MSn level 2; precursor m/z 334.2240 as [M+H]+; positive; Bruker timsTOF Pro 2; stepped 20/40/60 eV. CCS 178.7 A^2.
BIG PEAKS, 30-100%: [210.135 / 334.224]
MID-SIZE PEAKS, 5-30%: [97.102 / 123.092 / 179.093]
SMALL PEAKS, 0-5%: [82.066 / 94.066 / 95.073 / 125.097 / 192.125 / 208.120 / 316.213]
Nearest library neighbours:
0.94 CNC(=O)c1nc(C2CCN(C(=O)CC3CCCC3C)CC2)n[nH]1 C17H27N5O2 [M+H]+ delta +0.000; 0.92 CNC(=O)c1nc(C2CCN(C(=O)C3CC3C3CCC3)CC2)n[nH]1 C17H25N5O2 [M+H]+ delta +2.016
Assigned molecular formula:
C17H27N5O2
Calculate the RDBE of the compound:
7
Functional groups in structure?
amide, piperidine
What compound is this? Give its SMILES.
CNC(=O)c1nc(C2CCN(C(=O)C3CCC(C)(C)C3)CC2)n[nH]1
